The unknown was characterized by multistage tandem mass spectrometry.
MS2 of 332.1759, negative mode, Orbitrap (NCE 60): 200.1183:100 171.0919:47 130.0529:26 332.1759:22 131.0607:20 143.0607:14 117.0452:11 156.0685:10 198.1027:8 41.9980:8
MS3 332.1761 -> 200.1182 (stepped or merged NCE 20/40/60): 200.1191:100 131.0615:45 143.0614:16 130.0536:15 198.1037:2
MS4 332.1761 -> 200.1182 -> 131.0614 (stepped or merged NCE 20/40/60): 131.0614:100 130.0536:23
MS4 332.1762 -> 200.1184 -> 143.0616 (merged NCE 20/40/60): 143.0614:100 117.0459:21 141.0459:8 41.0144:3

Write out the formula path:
C21H22N3O- -(C9H8O)-> C12H14N3- -(C4H7N)-> C8H7N2-
C21H22N3O- -(C9H8O)-> C12H14N3- -(C3H7N)-> C9H7N2-
ADDUCT: [M-H]-
FORMULA: C21H23N3O
SMILES: Cc1ccc(C(=O)N2CCCC(c3nc4ccccc4[nH]3)C2)cc1C
